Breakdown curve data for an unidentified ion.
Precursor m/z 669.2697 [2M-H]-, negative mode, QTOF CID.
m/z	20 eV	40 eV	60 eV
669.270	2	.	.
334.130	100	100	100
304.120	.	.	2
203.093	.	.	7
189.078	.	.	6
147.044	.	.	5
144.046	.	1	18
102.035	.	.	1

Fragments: 334.130 C18H16N5O2-; 144.046 C9H6NO-
Formula: C18H17N5O2
Smiles: N#Cc1cccc(C2CN(Cc3cc(=O)n4nccc4[nH]3)CCO2)c1
Name: 3-[4-({7-oxo-4H,7H-pyrazolo[1,5-a]pyrimidin-5-yl}methyl)morpholin-2-yl]benzonitrile
